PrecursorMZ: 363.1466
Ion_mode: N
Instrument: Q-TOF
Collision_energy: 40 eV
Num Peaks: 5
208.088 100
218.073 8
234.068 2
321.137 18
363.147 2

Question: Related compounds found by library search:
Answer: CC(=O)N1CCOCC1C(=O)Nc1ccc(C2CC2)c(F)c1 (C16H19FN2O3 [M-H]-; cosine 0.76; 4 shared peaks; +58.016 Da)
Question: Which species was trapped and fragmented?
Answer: [M-H]-
Question: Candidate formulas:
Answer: C20H20N4O3 (+0.9 ppm), C13H26ClN6O2P (-1.3 ppm), C16H25FO8 (+1.5 ppm), C14H27F3O5S (+2.1 ppm), C16H28O7S (-4.7 ppm); 82 CHNOPSFCl formulas within 10 ppm
Question: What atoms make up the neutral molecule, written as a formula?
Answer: C20H20N4O3
Question: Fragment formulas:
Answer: 321.137 C18H17N4O2-, 218.073 C14H8N3-, 208.088 C13H10N3-
Question: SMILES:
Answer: CC(=O)N1CC(O)CC1C(=O)Nc1ccccc1-c1nc2ccccc2[nH]1
